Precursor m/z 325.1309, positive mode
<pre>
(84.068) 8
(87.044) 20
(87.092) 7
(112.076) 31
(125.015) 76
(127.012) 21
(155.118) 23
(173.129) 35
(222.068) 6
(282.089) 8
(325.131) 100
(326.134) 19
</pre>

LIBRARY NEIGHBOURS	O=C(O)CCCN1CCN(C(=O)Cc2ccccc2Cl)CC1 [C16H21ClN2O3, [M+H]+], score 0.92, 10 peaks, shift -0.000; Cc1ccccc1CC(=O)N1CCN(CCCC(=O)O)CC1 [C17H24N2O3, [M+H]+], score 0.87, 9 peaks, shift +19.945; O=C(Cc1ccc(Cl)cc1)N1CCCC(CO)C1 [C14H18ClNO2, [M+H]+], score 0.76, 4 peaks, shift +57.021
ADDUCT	[M+H]+
FORMULA	C16H21ClN2O3
FRAGMENTS	282.089 C14H17ClNO3+, 173.129 C8H17N2O2+, 155.118 C8H15N2O+, 125.015 C7H6Cl+, 112.076 C6H10NO+, 87.092 C4H11N2+, 87.044 C4H7O2+, 84.068 C4H8N2+
DIAGNOSTIC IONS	125.015 = chlorobenzyl
GROUPS	carboxylic acid; amide; tertiary amine; benzene ring; piperazine; aryl chloride
SMILES	O=C(O)CCCN1CCN(C(=O)Cc2ccc(Cl)cc2)CC1
INSTRUMENT	Bruker timsTOF Pro 2
COLLISION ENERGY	20/40/60 eV combined
CCS	175.7
